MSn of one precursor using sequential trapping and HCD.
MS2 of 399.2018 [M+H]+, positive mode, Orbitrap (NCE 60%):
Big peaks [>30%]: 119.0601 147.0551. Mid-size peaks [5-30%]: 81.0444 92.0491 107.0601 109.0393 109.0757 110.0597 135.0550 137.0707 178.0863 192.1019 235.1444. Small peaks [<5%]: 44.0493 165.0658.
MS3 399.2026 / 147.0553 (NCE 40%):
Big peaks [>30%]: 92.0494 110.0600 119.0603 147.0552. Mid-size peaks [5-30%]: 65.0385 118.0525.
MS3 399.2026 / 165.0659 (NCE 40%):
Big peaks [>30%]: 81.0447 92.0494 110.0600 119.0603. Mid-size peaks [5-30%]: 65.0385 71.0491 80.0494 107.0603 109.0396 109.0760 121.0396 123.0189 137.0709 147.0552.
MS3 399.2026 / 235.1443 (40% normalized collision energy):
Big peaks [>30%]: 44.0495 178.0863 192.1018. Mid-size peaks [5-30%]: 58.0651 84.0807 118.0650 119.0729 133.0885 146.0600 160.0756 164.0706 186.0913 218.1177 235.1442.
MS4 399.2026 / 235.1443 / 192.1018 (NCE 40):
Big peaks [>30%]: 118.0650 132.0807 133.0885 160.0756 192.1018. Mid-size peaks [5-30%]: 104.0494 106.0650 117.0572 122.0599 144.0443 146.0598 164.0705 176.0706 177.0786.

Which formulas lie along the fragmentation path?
C21H27N4O4+, minus C13H20N2O3 gives C8H7N2O+
C21H27N4O4+, minus C13H18N2O2 gives C8H9N2O2+
C21H27N4O4+, minus C8H8N2O2 gives C13H19N2O2+, minus C2H5N gives C11H14NO2+
- Give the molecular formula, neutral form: C21H26N4O4
- What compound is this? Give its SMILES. COC(=O)c1ccc(N2CCN(C(=O)c3cn[nH]c3C3CCCO3)C(C)C2)cc1
